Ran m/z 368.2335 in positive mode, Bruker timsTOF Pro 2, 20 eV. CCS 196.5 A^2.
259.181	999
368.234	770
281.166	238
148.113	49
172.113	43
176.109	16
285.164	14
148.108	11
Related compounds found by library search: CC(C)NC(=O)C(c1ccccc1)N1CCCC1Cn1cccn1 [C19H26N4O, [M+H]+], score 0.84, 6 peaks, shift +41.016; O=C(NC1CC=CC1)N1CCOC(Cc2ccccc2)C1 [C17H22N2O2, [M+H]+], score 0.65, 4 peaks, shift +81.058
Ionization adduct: [M+H]+
Best-fit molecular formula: C22H29N3O2
Top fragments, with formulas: 281.166 C18H21N2O+, 259.181 C16H23N2O+, 148.113 C10H14N+
Inferred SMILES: Cc1cnccc1OC1CCN(C(C(=O)NC(C)C)c2ccccc2)CC1
